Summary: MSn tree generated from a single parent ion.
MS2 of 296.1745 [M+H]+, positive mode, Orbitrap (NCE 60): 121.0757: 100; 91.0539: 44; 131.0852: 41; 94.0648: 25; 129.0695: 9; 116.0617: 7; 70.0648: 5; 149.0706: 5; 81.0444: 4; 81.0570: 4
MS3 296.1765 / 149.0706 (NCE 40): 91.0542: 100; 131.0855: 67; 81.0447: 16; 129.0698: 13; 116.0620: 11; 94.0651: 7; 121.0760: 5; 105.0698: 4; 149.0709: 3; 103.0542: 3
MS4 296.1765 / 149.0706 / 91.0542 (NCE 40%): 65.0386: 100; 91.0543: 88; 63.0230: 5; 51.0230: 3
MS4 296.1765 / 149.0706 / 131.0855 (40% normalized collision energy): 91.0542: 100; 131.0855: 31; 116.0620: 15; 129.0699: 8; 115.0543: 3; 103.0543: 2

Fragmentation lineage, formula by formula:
C18H22N3O+, minus C10H13N gives C8H9N2O+, minus CH2N2O gives C7H7+
- Which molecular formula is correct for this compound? C18H21N3O
- Identify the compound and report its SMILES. O=C(C1CCc2[nH]ncc2C1)N1CCCC1c1ccccc1
